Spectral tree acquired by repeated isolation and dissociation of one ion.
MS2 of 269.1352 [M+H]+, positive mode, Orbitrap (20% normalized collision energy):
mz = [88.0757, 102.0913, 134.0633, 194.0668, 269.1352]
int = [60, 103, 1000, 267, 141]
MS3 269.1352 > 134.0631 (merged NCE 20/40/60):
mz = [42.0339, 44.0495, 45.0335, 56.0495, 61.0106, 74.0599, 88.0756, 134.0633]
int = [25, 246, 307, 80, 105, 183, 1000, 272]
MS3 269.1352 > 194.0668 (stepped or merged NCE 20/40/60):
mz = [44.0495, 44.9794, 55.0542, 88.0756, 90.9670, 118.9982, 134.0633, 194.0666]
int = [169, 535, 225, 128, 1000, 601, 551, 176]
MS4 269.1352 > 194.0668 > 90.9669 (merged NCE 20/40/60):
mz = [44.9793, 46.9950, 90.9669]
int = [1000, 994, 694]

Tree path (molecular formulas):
C10H25N2O2S2+ -(C5H13NOS)-> C5H12NOS+
C10H25N2O2S2+ -(C3H9NO)-> C7H16NOS2+ -(C5H13NO)-> C2H3S2+
Neutral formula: C10H24N2O2S2
Tentative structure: CN(CCO)CCSSCCN(C)CCO
